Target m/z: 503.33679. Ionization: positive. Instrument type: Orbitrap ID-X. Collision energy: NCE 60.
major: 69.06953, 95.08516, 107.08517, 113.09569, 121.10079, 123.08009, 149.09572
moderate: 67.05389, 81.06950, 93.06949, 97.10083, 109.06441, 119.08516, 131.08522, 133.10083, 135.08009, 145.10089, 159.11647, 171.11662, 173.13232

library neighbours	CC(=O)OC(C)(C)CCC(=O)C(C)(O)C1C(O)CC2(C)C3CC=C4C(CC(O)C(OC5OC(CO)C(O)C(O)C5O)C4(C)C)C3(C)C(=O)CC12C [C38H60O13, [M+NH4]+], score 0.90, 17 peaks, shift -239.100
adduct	[M+H-H2O]+
formula	C30H48O7
fragments	113.09569 C7H13O+; 95.08516 C7H11+; 69.06953 C5H9+
diagnostic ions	69.06953 = prenyl cation
rdbe	7
np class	Terpenoids > Triterpenoids
smiles	CC(C)(O)CCC(=O)C(C)(O)C1C(O)CC2(C)C3CC=C4C(CC(O)C(O)C4(C)C)C3(C)C(=O)CC12C
name	Cucurbitacin IIb
reported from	Hemsleya pengxianensis, Hemsleya macrosperma, Hemsleya graciliflora and 3 more
